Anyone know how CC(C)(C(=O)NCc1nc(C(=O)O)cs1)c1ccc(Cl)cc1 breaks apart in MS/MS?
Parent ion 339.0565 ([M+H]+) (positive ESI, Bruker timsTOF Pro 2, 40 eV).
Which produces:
S > 30 %: 125.015 [C7H6Cl+] / 146.024 / 153.047 [C9H10Cl+]. M 5–30 %: 109.046 / 121.029 / 140.107 / 141.013 [C5H5N2OS+] / 163.051. W ≤ 5 %: 90.035 / 111.985 [C4H2NOS+] / 118.029 / 141.996 [C5H4NO2S+].
